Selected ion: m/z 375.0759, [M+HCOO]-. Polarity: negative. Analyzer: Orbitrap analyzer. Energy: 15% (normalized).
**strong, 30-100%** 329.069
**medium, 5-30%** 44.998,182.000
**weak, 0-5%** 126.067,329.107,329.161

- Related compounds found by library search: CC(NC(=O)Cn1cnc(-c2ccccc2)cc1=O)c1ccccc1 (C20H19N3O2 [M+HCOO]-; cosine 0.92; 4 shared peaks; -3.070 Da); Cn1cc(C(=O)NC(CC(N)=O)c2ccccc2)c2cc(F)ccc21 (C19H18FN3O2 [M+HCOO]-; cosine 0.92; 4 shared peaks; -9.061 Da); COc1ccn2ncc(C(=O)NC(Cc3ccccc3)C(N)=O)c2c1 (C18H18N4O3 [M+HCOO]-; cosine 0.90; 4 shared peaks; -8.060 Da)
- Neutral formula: C17H15ClN2O3
- Identify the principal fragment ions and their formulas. 329.069 C17H14ClN2O3-
- NEUTRAL_LOSSES: CH2O2 (formic acid from the adduct) to 329.069
- Can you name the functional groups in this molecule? amide, benzene ring, aryl chloride
- Any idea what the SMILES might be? CC(NC(=O)Cn1c(=O)oc2ccc(Cl)cc21)c1ccccc1
